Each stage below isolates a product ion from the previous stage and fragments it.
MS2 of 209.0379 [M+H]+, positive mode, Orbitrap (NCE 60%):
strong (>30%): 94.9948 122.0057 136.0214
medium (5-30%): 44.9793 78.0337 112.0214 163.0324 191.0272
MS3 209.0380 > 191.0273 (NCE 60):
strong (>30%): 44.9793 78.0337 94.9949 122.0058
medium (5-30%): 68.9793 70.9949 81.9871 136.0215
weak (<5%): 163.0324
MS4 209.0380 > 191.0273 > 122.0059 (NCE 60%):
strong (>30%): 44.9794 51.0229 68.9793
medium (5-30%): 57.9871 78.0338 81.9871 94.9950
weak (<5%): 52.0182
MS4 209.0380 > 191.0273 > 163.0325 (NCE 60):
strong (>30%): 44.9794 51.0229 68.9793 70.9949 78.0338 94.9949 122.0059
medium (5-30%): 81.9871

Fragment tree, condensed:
C9H9N2O2S+ -(H2O)-> C9H7N2OS+ -(CO)-> C8H7N2S+
Q: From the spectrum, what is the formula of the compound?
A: C9H8N2O2S
Q: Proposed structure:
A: Cc1nc(-c2c[nH]c(C(=O)O)c2)cs1
